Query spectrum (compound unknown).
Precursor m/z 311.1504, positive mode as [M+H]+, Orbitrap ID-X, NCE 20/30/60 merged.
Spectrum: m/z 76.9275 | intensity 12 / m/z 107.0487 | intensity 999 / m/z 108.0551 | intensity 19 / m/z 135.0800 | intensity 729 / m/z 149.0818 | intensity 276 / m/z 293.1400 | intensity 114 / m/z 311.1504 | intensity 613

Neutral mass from [M+H]+: 311.1504 - 1.0073 = 310.1431 Da.
Q: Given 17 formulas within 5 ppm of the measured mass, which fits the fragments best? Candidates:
C8H20FN8O2P +0.1 ppm, 87%
C17H18N4O2 +0.5 ppm, 99%
C14H19FN4O3 -3.2 ppm, 99%
Rather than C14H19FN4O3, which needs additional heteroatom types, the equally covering C17H18N4O2 is selected (+0.5 ppm, RDBE 11).
Explaining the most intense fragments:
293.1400 C17H17N4O+, loss of water (H2O)
149.0818 C7H9N4+, loss of C10H10O2
135.0800 C9H11O+, loss of C8H8N4O
107.0487 C7H7O+, loss of C10H12N4O; hydroxybenzyl
Interpreted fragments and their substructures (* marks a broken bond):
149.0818 *Nc1cccn2nc(C)nc12
135.0800 *Cc1ccc(OCC)cc1
So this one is 2-(4-ETHOXYPHENYL)-N-{2-METHYL-[1,2,4]TRIAZOLO[1,5-A]PYRIDIN-8-YL}ACETAMIDE, C17H18N4O2, with SMILES CCOc1ccc(CC(=O)Nc2cccn3nc(C)nc23)cc1.
